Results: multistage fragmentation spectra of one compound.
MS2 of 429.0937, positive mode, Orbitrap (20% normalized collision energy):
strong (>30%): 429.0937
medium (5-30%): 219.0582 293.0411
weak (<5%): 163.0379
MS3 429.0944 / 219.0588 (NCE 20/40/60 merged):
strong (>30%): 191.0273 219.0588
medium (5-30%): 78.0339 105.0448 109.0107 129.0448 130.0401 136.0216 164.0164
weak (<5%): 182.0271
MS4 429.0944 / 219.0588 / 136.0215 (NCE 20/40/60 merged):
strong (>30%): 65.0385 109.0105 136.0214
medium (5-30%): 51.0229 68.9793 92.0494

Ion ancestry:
C21H21N2O4S2+, minus C10H10O3S gives C11H11N2OS+
ADDUCT: [M+H]+
FORMULA: C21H20N2O4S2
SMILES: CCn1c(SCC(=O)c2ccc3c(c2)OCCO3)nc2sc3c(c2c1=O)CCC3
